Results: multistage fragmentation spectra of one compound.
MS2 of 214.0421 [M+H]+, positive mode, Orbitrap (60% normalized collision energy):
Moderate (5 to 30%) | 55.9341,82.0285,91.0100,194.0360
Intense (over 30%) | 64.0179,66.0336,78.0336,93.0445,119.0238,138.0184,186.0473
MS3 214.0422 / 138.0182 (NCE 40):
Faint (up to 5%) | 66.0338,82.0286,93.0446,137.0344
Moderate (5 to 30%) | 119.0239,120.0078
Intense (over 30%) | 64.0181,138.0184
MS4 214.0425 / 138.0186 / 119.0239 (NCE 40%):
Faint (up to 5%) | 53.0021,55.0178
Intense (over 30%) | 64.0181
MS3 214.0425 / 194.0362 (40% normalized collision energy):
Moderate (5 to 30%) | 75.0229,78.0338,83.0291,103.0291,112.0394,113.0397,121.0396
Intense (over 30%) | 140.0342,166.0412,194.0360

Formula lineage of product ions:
C8H6F2N3O2+, minus FH gives C8H5FN3O2+
So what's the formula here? C8H5F2N3O2
Please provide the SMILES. O=C(O)c1ccc2nnc(C(F)F)n2c1
